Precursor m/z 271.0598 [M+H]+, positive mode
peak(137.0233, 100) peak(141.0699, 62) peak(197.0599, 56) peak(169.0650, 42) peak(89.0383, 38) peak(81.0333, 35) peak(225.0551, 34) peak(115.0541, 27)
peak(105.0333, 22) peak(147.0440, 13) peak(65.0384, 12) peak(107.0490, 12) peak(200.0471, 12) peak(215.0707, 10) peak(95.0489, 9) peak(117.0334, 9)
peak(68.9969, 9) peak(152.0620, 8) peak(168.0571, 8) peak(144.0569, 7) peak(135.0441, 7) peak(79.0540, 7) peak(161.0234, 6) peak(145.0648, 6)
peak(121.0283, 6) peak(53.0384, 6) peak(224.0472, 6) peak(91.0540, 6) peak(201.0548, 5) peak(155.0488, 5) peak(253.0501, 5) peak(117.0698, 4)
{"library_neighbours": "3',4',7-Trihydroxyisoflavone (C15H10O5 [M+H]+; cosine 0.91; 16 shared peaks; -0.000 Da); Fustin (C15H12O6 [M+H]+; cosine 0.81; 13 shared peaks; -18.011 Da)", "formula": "C15H10O5", "precursor_ion": "C15H11O5+", "fragments": "225.0551 C14H9O3+, 161.0234 C9H5O3+, 147.0440 C9H7O2+, 135.0441 C8H7O2+, 117.0334 C8H5O+, 95.0489 C6H7O+, 81.0333 C5H5O+, 65.0384 C5H5+", "class": "Flavones", "np_class": "Shikimates and Phenylpropanoids; Flavonoids", "smiles": "o1c(-c2ccc(O)c(O)c2)cc(=O)c2ccc(O)cc12", "name": "7,3',4'-Trihydroxyflavone", "reported_from": "Vicia faba, Trigonella foenum-graecum, Sophora mollis, among others", "instrument": "Orbitrap ID-X", "collision_energy": "NCE 60"}
